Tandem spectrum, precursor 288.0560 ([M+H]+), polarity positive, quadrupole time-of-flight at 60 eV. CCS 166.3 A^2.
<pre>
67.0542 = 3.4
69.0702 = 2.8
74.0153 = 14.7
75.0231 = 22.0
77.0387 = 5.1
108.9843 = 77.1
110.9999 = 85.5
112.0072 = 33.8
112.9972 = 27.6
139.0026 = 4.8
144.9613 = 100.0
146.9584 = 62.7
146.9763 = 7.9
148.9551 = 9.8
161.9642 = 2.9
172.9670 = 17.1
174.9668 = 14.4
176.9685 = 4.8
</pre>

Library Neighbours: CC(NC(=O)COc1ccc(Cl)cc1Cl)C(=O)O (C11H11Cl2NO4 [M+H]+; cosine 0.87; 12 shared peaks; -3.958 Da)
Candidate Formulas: C13H15Cl2NO2 (+2.6 ppm), C9H19ClNO3PS (-8.6 ppm), C16H11ClFNO (-9.0 ppm); 45 CHNOPSFCl formulas within 10 ppm
Formula: C13H15Cl2NO2
Diagnostic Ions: 77.0387 = phenyl
Smiles: O=C(COc1cc(Cl)ccc1Cl)NC1CCCC1
